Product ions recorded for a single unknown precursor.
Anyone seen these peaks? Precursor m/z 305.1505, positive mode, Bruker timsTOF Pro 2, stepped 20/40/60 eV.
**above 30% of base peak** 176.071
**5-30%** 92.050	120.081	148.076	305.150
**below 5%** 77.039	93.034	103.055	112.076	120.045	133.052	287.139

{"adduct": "[M+H]+", "precursor_ion": "C16H21N2O4+", "formula": "C16H20N2O4", "rdbe": "8", "groups": "carboxylic acid, amide, benzene ring, pyrrolidine", "smiles": "CCC(=O)Nc1cccc(C(=O)N2CC(C)C(C(=O)O)C2)c1"}
